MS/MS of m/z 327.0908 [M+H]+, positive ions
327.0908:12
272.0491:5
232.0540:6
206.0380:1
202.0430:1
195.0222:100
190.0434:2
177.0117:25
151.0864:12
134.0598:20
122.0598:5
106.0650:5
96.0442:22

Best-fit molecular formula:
C16H14N4O2S
Which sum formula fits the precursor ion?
C16H15N4O2S+
Hydrogen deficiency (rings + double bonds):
12
Candidate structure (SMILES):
O=C(c1cc(-c2cccs2)[nH]n1)N1CC(Oc2cccnc2)C1
Which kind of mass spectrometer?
Orbitrap ID-X
Energy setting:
30% (normalized)
